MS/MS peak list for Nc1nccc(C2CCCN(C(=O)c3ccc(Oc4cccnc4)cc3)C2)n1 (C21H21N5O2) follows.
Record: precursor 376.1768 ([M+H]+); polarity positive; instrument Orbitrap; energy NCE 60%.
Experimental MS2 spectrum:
115.054 | 127; 141.057 | 119 = C10H7N+; 142.065 | 225 = C10H8N+; 170.060 | 73 = C11H8NO+; 188.070 | 34 = C11H10NO2+; 198.055 | 1000 = C12H8NO2+
